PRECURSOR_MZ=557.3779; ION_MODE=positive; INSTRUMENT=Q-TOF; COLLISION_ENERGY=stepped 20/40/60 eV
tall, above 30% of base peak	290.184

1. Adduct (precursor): [2M+Na]+
2. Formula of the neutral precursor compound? C14H25N3O2
3. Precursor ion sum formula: C28H50N6NaO4+
4. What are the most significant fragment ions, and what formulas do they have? 290.184 C14H25N3NaO2+
